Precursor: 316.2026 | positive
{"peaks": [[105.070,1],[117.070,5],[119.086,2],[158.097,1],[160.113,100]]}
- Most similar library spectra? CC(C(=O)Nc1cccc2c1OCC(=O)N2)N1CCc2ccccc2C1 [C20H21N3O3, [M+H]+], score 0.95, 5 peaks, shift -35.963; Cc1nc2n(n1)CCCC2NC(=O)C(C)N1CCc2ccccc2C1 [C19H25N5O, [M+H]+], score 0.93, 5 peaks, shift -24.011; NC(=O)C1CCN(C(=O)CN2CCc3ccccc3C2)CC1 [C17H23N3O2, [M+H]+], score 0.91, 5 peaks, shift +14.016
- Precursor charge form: [M+H]+
- Candidate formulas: C18H25N3O2 (+2.1 ppm), C12H27F2N3O4 (-5.2 ppm), C11H22FN9O (+6.9 ppm); 18 CHNOPSFCl formulas within 10 ppm
- Molecular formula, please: C18H25N3O2
- What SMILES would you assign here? CC(C(=O)N1CCC(C(N)=O)CC1)N1CCc2ccccc2C1
- Instrument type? Bruker timsTOF Pro 2
- Energy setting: 40 eV
- Collision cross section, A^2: 172.7
